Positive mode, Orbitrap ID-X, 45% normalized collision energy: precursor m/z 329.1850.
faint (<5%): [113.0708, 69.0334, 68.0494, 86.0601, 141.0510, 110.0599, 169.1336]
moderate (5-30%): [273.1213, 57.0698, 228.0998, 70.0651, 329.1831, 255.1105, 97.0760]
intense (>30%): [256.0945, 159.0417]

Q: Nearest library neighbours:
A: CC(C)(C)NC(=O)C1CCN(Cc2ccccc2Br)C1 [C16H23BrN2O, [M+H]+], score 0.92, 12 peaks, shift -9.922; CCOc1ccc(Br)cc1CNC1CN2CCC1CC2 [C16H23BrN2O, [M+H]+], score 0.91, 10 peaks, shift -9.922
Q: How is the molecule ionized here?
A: [M+H]+
Q: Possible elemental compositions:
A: C13H25N6O2P (+0.2 ppm), C19H24N2O3 (-3.0 ppm), C17H23F3N2O (+4.5 ppm); 17 CHNOPSFCl formulas within 5 ppm
Q: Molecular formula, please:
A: C19H24N2O3
Q: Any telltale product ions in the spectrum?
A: 57.0698 = butyl cation
Q: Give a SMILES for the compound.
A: O=C(CCCCCN1C(=O)c2ccccc2C1=O)NC1CCCC1
